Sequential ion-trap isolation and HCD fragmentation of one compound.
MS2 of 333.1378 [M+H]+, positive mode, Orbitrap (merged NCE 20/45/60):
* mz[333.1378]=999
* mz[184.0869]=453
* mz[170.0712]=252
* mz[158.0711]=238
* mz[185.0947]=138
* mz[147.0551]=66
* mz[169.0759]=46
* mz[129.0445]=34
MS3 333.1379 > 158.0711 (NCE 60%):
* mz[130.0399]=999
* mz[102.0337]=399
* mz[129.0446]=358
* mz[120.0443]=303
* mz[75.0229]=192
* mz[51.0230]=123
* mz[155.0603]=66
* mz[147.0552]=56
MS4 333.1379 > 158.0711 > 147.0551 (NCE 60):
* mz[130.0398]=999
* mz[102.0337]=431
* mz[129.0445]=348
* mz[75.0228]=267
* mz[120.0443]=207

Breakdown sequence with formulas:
C16H21N4O2S+ -(C7H13NO2S)-> C9H8N3+
Formula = C16H20N4O2S
Smiles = CN(CC1CN(c2cnc3ccccc3n2)C1)S(=O)(=O)C1CC1
